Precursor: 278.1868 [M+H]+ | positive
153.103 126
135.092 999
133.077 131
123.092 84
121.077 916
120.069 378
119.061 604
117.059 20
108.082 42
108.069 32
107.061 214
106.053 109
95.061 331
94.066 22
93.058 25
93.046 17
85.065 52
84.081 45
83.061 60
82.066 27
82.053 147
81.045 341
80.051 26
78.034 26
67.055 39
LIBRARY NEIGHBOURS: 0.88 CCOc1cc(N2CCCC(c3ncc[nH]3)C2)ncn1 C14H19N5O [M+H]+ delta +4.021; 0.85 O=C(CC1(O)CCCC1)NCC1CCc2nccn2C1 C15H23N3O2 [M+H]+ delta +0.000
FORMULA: C15H23N3O2
FRAGMENTS: 135.092 C8H11N2+, 121.077 C7H9N2+, 120.069 C7H8N2+, 119.061 C7H7N2+, 107.061 C6H7N2+, 95.061 C5H7N2+, 82.053 C4H6N2+, 81.045 C4H5N2+
SMILES: C1(C(=O)N(C)CC2CCc3nccn3C2)CCCOC1
NAME: N-({5H,6H,7H,8H-imidazo[1,2-a]pyridin-6-yl}methyl)-N-methyloxane-3-carboxamide
INSTRUMENT: Bruker timsTOF Pro 2
COLLISION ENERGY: 60 eV
CCS: 162.7
